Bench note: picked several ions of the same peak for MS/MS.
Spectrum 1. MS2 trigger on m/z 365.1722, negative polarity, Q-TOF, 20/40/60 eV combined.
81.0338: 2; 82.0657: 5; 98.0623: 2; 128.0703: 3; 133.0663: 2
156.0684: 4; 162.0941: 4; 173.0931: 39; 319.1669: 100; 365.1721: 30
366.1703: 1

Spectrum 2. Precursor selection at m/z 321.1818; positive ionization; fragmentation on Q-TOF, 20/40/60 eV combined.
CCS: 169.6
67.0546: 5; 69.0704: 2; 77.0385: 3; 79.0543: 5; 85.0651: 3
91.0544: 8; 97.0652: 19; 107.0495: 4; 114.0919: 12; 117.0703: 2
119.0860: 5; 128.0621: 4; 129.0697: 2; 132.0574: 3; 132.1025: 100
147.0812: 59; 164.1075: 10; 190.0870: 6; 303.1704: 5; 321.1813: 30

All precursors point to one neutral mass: 320.1740 from 365.1722 as [M+HCOO]-; 320.1745 from 321.1818 as [M+H]+.
Formula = C17H24N2O4
Fragments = from the [M+H]+ precursor, 164.1075 C10H14NO+; 147.0812 C10H11O+; 132.1025 C6H14NO2+; 114.0919 C6H12NO+; 97.0652 C6H9O+
Smiles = OCC1(CNC(=O)NCCc2ccc3c(c2)CCO3)CCOC1
